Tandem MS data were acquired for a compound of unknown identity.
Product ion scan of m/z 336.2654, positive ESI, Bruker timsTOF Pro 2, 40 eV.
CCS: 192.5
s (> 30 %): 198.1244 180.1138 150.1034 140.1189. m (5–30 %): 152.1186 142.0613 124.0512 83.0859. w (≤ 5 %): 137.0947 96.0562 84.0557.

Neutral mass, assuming [M+H]+: 336.2654 - 1.0073 = 335.2581 Da.
Entry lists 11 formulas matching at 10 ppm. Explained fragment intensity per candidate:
C12H33N9S +0.5 ppm, 81%
C17H38NO3P -2.4 ppm, 99%
C19H33N3O2 +2.5 ppm, 100%
Top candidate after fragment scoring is C19H33N3O2 at +2.5 ppm with RDBE 5.
Peak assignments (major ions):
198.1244 C9H16N3O2+, loss of C10H18
180.1138 C9H14N3O+, loss of C10H20O
152.1186 C8H14N3+, loss of C11H20O2
150.1034 C8H12N3+, loss of C11H22O2
140.1189 C7H14N3+, loss of C12H20O2
83.0859 C6H11+, loss of C13H23N3O2
Formula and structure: C19H33N3O2; CC(C)(C)c1cc(NC(=O)COC2CCCCC2)n(C(C)(C)C)n1
